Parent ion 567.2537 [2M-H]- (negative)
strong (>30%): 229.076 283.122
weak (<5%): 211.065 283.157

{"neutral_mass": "284.1307", "formula": "C12H20N4O2S", "fragments": "283.122 C12H19N4O2S-, 229.076 C8H13N4O2S-", "name": "N-[(5-cyclobutyl-4-methyl-4H-1,2,4-triazol-3-yl)methyl]but-3-ene-1-sulfonamide", "smiles": "C=CCCS(=O)(=O)NCc1nnc(C2CCC2)n1C", "instrument": "Bruker timsTOF Pro 2", "collision_energy": "40 eV"}
